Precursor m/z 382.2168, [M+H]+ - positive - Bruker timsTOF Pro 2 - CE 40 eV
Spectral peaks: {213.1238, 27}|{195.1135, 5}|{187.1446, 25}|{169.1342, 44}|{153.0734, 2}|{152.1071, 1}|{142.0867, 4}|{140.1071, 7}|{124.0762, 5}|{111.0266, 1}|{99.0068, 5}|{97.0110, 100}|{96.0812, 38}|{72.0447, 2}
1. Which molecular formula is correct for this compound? C19H31N3O3S
2. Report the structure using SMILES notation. CC(C)CC(NC(=O)N1CCCC(O)(CC(=O)N(C)C)C1)c1cccs1
